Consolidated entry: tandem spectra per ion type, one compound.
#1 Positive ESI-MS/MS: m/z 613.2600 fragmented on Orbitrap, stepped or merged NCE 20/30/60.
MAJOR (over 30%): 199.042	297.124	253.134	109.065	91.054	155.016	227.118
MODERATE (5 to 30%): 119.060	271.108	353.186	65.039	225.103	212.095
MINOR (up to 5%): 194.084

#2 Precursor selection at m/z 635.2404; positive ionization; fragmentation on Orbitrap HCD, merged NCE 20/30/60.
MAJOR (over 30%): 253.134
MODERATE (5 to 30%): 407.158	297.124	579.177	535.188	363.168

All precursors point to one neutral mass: 612.2527 from 613.2600 as [M+H]+, 612.2512 from 635.2404 as [M+Na]+.
Formula: C32H40N2O8S
Fragments: from the [M+H]+ precursor, 297.124 C17H17N2O3+; 253.134 C16H17N2O+; 199.042 C9H11O3S+; 155.016 C7H7O2S+; 91.054 C7H7+
Smiles: O(CCOCCOCCOc1ccc(C=Cc2ccc(N(C)C(=O)OC(C)(C)C)cc2)cn1)S(=O)(=O)c1ccc(C)cc1
